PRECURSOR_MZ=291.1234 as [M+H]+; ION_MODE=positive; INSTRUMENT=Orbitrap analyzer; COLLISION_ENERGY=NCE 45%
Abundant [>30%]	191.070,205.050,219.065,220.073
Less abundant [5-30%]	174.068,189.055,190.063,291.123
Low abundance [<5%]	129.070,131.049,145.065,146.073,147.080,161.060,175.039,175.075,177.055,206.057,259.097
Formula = C16H18O5
Np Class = Shikimates and Phenylpropanoids > Coumarins
Smiles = C=C(C)C(O)Cc1c(OC)cc2oc(=O)ccc2c1OC
Name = (-)-Toddanol
Main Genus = Toddalia
